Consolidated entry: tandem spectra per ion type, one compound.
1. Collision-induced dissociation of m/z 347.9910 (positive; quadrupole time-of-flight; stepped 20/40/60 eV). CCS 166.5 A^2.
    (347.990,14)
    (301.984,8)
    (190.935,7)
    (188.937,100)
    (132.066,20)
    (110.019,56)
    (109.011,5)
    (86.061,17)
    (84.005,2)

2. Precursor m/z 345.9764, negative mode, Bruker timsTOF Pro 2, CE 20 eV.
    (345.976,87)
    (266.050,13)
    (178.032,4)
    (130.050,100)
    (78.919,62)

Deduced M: 346.9837 from 347.9910 as [M+H]+, 346.9837 from 345.9764 as [M-H]-.
Elemental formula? C12H14BrNO4S. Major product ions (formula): from the [M+H]+ precursor, 301.984 C11H13BrNO2S+; 188.937 C6H6BrS+; 132.066 C5H10NO3+; 110.019 C6H6S+; 86.061 C4H8NO+. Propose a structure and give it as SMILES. CC(C(=O)N1CCOC(C(=O)O)C1)c1ccc(Br)s1.
